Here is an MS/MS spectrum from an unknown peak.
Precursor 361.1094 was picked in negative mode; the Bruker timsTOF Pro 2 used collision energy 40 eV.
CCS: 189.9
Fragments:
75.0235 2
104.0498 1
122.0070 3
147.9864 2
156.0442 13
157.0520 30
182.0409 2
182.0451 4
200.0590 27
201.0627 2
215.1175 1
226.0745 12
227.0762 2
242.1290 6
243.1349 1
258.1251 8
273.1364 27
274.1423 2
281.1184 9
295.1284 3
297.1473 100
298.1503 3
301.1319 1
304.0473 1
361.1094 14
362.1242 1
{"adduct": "[M-H]-", "formula": "C15H18N6O3S", "smiles": "CN1CCC(NC(=O)c2ccc3c(c2)S(=O)(=O)Nc2ncnn2-3)CC1"}
